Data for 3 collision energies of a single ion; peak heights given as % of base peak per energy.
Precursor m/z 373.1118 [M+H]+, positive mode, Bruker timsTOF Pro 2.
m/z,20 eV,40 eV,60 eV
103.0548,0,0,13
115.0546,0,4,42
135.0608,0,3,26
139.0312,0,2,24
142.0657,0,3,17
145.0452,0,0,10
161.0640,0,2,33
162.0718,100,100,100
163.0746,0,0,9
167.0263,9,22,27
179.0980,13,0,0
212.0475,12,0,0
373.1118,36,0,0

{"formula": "C20H18ClFN2O2", "smiles": "O=C(Cc1cc(Cl)cc2c1OCC2)NCCc1c[nH]c2cc(F)ccc12"}
